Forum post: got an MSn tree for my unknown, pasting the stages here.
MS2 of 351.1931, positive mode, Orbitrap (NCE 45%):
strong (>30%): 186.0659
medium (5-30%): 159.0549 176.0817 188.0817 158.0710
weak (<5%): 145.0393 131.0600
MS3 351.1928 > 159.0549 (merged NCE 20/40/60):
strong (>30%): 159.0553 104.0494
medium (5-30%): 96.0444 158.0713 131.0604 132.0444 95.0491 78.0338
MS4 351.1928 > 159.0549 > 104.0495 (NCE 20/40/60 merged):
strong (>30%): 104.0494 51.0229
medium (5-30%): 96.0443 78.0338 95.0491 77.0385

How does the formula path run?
C19H23N6O+ -(C10H16N4)-> C9H7N2O+ -(C2HNO)-> C7H6N+
1. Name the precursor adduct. [M+H]+
2. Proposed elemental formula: C19H22N6O
3. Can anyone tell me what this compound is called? 2-(1-methyl-1H-pyrazol-4-yl)-3-[4-(1-methyl-1H-pyrazol-5-yl)piperidine-1-carbonyl]pyridine
4. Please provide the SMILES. Cn1cc(-c2ncccc2C(=O)N2CCC(c3ccnn3C)CC2)cn1
